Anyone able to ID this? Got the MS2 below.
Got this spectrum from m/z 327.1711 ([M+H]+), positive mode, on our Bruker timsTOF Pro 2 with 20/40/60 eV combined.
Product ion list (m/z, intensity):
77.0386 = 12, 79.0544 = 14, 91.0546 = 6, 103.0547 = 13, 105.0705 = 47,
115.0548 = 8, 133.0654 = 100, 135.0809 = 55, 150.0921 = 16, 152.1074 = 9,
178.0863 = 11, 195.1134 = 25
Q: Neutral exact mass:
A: 326.1630
Q: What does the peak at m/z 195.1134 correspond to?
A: C10H15N2O2+
Q: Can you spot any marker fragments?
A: 91.0546 = benzyl/tropylium, 77.0386 = phenyl
Q: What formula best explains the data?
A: C19H22N2O3
Q: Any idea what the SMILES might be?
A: COc1ccccc1CCNC(=O)NC1c2ccccc2CC1O
Q: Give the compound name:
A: 3-[(1S,2R)-2-hydroxy-2,3-dihydro-1H-inden-1-yl]-1-[2-(2-methoxyphenyl)ethyl]urea
